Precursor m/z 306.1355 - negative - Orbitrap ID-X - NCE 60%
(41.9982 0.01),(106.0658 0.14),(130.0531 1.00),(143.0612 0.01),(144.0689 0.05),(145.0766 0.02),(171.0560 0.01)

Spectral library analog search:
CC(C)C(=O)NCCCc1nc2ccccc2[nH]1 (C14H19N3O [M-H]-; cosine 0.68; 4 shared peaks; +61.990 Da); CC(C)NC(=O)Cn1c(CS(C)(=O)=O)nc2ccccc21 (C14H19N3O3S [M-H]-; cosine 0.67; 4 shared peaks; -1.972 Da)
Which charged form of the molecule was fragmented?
[M-H]-
Exact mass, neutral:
307.1433
Composition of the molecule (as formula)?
C17H17N5O
Count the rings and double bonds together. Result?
12
Contained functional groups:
urea; benzene ring
Compound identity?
DDX3-IN-1
Tentative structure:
Cc1cn(-c2ccc(NC(=O)Nc3ccccc3C)cc2)nn1
